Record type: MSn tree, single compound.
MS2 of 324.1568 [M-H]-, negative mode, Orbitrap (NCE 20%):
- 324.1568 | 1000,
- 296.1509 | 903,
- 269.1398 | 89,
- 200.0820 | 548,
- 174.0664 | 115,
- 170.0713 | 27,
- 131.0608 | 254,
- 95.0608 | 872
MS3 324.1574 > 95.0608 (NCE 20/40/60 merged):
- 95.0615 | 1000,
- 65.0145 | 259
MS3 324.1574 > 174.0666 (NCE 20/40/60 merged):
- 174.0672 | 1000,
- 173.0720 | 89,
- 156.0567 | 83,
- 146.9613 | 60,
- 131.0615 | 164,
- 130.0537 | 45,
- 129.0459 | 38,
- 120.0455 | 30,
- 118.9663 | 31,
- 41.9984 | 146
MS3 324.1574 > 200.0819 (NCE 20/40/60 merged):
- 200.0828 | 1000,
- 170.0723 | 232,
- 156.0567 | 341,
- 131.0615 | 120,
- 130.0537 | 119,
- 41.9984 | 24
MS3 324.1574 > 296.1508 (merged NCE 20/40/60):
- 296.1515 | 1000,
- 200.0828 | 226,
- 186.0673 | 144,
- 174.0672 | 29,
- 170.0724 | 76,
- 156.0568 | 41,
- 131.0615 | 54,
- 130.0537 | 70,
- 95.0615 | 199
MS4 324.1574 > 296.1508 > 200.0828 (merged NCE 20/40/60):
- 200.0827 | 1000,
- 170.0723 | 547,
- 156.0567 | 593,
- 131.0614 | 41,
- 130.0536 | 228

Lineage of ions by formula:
C16H18N7O- -(C11H11N5O)-> C5H7N2-
C16H18N7O- -(N2)-> C16H18N5O-
{"formula": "C16H19N7O", "smiles": "Cc1cc(C)n(CCNC(=O)c2ccc(C)c(-n3cnnn3)c2)n1", "name": "EiM08-40251"}
